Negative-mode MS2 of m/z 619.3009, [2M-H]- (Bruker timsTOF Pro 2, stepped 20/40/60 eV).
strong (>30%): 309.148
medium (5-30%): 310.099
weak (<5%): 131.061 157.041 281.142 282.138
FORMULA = C16H18N6O
SMILES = Cc1nn(C(C)C)cc1C(=O)Nc1cccc(-c2cn[nH]n2)c1
